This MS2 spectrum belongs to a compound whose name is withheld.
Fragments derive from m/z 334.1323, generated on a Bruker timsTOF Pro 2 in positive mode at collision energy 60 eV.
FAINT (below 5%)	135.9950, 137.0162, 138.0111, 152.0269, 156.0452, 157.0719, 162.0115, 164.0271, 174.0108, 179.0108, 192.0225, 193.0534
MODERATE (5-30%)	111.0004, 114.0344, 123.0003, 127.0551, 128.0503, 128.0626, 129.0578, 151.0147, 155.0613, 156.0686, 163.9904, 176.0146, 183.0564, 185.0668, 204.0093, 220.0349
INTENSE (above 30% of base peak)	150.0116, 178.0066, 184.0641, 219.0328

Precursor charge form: [M+H]+. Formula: C17H20ClN3O2. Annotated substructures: amide; methoxy; benzene ring; pyrazole; aryl chloride. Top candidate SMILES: COCC(NC(=O)c1cn(C)nc1-c1ccccc1Cl)C1CC1. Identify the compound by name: 3-(2-chlorophenyl)-N-(1-cyclopropyl-2-methoxyethyl)-1-methyl-1H-pyrazole-4-carboxamide.
